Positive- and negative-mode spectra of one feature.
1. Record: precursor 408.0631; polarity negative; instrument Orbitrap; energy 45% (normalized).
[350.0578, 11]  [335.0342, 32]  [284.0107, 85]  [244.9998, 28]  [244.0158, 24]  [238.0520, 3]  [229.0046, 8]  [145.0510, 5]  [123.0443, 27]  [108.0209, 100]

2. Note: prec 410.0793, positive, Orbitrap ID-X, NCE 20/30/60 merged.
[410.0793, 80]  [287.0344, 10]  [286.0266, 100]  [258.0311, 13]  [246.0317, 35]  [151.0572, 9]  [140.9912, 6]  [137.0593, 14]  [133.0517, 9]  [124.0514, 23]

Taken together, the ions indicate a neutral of 409.0704 from 408.0631 as [M-H]-; 409.0720 from 410.0793 as [M+H]+.
Give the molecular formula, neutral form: C22H16ClNO5. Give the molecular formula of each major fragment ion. from the [M+H]+ precursor, 286.0266 C15H9ClNO3+, 258.0311 C14H9ClNO2+, 246.0317 C13H9ClNO2+, 137.0593 C8H9O2+, 133.0517 C8H7NO+. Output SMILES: c1ccc2c(=O)c3ccc(NC(=O)COc4ccc(OC)cc4)cc3oc2c1Cl.
